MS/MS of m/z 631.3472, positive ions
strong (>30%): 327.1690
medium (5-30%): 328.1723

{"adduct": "[2M+Na]+", "formula": "C17H24N2O3", "fragments": "327.1690 C17H24N2NaO3+", "instrument": "Bruker timsTOF Pro 2", "collision_energy": "20 eV", "ccs": "252.6"}
